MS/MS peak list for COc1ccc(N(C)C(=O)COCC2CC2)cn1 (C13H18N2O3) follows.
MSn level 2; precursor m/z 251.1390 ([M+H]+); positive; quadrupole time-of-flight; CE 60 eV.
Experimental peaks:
major (>30%): 95.0613 [C5H7N2+] 105.0455 [C6H5N2+] 107.0612 [C6H7N2+] 121.0403 [C6H5N2O+] 122.0479 [C6H6N2O+] 123.0561 [C6H7N2O+] 124.0638 [C6H8N2O+] 137.0718 [C7H9N2O+]
moderate (5-30%): 78.0341 [C5H4N+] 80.0500 [C5H6N+] 96.0450 [C5H6NO+] 111.0324 [C5H5NO2+]
Ion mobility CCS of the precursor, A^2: 160.4
